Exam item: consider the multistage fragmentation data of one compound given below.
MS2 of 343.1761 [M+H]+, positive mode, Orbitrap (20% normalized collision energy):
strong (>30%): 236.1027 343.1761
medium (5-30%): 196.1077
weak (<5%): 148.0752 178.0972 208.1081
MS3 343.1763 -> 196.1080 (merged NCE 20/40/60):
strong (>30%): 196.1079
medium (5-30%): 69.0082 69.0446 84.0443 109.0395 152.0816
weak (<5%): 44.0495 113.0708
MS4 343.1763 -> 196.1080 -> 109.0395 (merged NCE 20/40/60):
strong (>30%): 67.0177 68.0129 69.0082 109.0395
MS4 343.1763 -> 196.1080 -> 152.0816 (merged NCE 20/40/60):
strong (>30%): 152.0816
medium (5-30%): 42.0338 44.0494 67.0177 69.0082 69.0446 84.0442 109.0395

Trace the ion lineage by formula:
C18H23N4O3+ -(C9H9NO)-> C9H14N3O2+ -(C4H9NO)-> C5H5N2O+
C18H23N4O3+ -(C9H9NO)-> C9H14N3O2+ -(C2H4O)-> C7H10N3O+
1. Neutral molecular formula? C18H22N4O3
2. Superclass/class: Benzenoids > Benzene and substituted derivatives > Anilides
3. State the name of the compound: N-METHYL-2-[4-METHYL-2-(MORPHOLIN-4-YL)-6-OXO-1,6-DIHYDROPYRIMIDIN-1-YL]-N-PHENYLACETAMIDE
4. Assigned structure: Cc1cc(=O)n(CC(=O)N(C)c2ccccc2)c(N2CCOCC2)n1
